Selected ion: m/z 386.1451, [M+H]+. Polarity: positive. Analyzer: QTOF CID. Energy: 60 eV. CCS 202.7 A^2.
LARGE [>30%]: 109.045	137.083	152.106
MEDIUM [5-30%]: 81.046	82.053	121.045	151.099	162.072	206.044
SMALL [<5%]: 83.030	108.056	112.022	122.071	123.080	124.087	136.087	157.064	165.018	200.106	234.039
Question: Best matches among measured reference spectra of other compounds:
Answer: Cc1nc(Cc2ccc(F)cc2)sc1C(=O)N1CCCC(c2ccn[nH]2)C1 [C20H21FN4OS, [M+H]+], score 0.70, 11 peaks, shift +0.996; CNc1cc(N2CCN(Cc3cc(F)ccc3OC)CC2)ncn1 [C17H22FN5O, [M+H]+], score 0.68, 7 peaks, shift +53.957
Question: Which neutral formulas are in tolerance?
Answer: C19H20FN5OS (+1.5 ppm), C11H16F5N9O (-5.1 ppm), C21H18F3N3O (-6.2 ppm); 105 CHNOPSFCl formulas within 10 ppm
Question: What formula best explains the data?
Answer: C19H20FN5OS
Question: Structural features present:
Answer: amide; benzene ring; thiazole; pyrimidine; aryl fluoride
Question: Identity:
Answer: N-{[2-(dimethylamino)pyrimidin-4-yl]methyl}-2-[(4-fluorophenyl)methyl]-4-methyl-1,3-thiazole-5-carboxamide
Question: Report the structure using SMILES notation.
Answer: Cc1nc(Cc2ccc(F)cc2)sc1C(=O)NCc1ccnc(N(C)C)n1
